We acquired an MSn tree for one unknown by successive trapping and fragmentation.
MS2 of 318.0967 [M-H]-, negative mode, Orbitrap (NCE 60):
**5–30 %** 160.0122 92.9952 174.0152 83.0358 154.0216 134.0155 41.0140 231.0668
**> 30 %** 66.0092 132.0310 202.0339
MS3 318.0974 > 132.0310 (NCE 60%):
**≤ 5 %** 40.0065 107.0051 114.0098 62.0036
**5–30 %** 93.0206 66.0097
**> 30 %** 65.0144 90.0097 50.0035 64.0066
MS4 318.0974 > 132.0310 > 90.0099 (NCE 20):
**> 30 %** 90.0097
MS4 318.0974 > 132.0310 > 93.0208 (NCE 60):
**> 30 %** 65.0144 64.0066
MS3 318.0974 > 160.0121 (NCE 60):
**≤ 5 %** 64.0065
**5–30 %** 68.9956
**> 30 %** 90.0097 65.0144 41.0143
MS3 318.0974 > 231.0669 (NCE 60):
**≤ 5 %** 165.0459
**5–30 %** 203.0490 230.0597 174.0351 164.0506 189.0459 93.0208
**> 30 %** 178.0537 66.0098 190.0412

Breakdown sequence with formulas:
C15H11F3N5- -(C10H9F3)-> C5H2N5- -(CH2N2)-> C4N3-
C15H11F3N5- -(C10H9F3)-> C5H2N5- -(C2HN)-> C3HN4-
C15H11F3N5- -(CH4F3N)-> C14H7N4-
Q: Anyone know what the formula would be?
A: C15H12F3N5
Q: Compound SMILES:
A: FC(F)(F)c1cc(NCC2Cc3ccccc32)n2ncnc2n1
